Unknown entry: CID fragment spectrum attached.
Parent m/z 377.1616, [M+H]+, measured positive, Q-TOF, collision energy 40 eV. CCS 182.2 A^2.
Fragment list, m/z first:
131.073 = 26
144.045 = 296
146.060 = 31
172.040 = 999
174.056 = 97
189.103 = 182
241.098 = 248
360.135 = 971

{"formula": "C21H20N4O3", "smiles": "NC(=O)c1ccc(N2CCN(C(=O)c3cnc4cc(O)ccc4c3)CC2)cc1"}
